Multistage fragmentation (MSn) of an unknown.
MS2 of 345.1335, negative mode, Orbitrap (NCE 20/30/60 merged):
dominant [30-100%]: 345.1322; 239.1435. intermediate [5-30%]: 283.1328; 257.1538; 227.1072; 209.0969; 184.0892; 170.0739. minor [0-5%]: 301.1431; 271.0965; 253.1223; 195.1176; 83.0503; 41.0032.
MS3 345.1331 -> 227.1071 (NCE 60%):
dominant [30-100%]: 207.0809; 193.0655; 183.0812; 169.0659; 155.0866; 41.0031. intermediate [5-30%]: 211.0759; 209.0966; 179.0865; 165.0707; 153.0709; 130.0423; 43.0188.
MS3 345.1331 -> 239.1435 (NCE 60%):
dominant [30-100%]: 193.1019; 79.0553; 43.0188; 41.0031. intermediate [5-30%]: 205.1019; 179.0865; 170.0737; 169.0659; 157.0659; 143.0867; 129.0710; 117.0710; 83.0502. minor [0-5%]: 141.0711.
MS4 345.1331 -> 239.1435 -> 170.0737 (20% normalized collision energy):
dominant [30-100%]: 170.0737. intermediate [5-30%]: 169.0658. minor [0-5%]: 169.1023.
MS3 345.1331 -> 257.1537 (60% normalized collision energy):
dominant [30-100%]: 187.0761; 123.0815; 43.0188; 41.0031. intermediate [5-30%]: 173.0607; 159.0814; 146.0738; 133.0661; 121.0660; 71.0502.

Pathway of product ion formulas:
C19H21O6- -(C4H6O4)-> C15H15O2-
C19H21O6- -(C2H2O5)-> C17H19O- -(C5H9)-> C12H10O-
C19H21O6- -(C2O4)-> C17H21O2-
Question: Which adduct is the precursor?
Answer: [M-H]-
Question: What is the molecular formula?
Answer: C19H22O6
Question: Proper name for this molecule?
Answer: Gibberellin A30
Question: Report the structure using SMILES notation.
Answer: C1(C(=O)O)C2C3(C=CC(O)C2(C)C(=O)O3)C2CC(O)C3CC12CC3=C
